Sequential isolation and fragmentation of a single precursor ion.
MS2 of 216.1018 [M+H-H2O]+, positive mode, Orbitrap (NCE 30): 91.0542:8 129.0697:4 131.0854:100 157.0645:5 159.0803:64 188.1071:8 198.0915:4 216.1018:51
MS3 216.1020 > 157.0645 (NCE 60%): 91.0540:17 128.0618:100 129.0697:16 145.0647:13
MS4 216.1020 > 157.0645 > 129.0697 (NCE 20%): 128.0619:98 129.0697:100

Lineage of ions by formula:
C13H14NO2+ -(C2H5NO)-> C11H9O+ -(CO)-> C10H9+
{"formula": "C13H15NO3", "smiles": "CN1CCC(Cc2ccccc2)(C(=O)O)C1=O"}
